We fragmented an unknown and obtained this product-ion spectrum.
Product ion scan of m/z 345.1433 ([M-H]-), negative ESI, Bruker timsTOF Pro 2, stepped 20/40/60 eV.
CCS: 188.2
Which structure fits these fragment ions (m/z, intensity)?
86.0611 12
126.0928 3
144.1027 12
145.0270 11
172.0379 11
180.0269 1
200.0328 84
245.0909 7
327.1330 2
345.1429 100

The [M-H]- assignment implies a neutral mass of 345.1433 + 1.0073 = 346.1506 Da.
Q: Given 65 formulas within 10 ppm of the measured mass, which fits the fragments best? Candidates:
C11H27N2O8P +0.2 ppm, 100%
C16H21F3N2O3 +0.4 ppm, 100%
C14H18N8O3 +1.1 ppm, 100%
C13H22N4O7 +5.0 ppm, 100%
Fragment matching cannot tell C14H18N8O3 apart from C16H21F3N2O3; the correct formula is C16H21F3N2O3 (+0.4 ppm, RDBE 6).
The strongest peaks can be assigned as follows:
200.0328 C9H5F3NO-, loss of C7H15NO2
172.0379 C8H5F3N-, loss of C8H15NO3
145.0270 C7H4F3-, loss of C9H16N2O3
144.1027 C7H14NO2-, loss of C9H6F3NO
86.0611 C4H8NO-, loss of C12H12F3NO2
Which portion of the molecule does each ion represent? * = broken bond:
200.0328 *C(=O)NCc1ccc(C(F)(F)F)cc1
172.0379 *NCc1ccc(C(F)(F)F)cc1
145.0270 *c1ccc(C(F)(F)F)cc1
144.1027 *N(C)CC1(O)CCOCC1
Compound: CN(CC1(O)CCOCC1)C(=O)NCc1ccc(C(F)(F)F)cc1; Formula: C16H21F3N2O3
Heads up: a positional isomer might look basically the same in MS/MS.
